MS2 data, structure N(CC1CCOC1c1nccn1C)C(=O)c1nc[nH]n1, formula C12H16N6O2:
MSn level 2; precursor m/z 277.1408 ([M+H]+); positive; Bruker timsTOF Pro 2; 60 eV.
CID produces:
tall: 135.092 / 133.076 / 121.077 / 107.061 / 96.020 | medium: 147.092 / 123.092 / 122.084 / 120.069 / 119.061 / 95.061 / 81.045
